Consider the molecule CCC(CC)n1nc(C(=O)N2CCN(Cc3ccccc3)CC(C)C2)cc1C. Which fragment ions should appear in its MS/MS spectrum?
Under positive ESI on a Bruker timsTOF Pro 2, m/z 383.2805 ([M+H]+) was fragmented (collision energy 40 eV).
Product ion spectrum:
(91.055, 41%) [C7H7+] (108.057, 5%) [C5H6N3+] (109.041, 100%) [C5H5N2O+] (138.067, 3%) [C6H8N3O+] (148.113, 5%) [C10H14N+] (152.083, 6%) [C7H10N3O+] (178.135, 7%) [C10H16N3+] (179.119, 97%) [C10H15N2O+] (199.088, 55%) (221.140, 5%) [C11H17N4O+] (222.161, 9%) [C12H20N3O+] (250.193, 27%) [C14H24N3O+] (270.162, 4%) [C16H20N3O+] (291.218, 5%) [C16H27N4O+] (340.239, 5%) [C21H30N3O+]
Collision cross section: 192.4
